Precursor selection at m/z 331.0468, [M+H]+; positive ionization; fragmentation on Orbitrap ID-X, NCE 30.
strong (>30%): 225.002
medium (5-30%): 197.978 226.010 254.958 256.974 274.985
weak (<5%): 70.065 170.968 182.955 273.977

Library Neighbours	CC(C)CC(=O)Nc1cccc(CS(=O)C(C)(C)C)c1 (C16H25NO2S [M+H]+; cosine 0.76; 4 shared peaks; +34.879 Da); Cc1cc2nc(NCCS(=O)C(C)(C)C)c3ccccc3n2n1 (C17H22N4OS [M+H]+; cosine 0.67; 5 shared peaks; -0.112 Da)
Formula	C13H19BrN2OS
Diagnostic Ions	70.065 = pyrrolinium (proline/pyrrolidine immonium)
Smiles	CC(C)(C)[S+]([O-])N1CCCC1c1cncc(Br)c1
